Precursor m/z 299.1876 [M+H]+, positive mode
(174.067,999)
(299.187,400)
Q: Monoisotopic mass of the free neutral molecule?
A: 298.1794
Q: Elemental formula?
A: C17H22N4O
Q: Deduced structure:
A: Cc1cc(C)n2ncc(C(=O)N3CCC4(CCC4)CC3)c2n1
Q: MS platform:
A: Bruker timsTOF Pro 2
Q: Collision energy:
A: 20 eV
Q: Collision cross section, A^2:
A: 171.6
